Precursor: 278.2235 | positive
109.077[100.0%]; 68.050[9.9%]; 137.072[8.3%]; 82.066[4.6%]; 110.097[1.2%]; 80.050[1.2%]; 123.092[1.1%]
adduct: [M+H]+
formula: C16H27N3O
fragments: 137.072 C7H9N2O+; 109.077 C6H9N2+; 82.066 C5H8N+; 68.050 C4H6N+
smiles: Cc1nn(CC(C)C)c(C)c1CC(=O)N(C)C1CCC1
instrument: Bruker timsTOF Pro 2
collision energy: 60 eV
ccs: 173.8
